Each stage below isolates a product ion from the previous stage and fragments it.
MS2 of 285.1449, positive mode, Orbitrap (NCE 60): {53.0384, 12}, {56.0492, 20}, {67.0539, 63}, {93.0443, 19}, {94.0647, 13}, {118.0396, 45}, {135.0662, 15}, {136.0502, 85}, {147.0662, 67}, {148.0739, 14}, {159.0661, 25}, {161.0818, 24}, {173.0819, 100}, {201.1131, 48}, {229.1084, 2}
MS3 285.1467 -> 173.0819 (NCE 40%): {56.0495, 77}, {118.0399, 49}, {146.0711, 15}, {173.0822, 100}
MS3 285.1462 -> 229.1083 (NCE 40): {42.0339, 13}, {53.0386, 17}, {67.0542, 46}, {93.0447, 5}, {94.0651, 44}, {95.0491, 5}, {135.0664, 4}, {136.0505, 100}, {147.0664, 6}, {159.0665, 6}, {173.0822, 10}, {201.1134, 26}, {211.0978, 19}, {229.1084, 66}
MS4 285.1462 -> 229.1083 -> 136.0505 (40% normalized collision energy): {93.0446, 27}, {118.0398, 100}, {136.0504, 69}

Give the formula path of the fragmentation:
C14H17N6O+ -(C5H8N2O)-> C9H9N4+
C14H17N6O+ -(C2H4N2)-> C12H13N4O+ -(C6H7N)-> C6H6N3O+
In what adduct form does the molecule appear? [M+H]+. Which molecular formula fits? C14H16N6O. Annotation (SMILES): Cc1noc(C2CCCN(c3ncnc4[nH]ccc34)C2)n1.
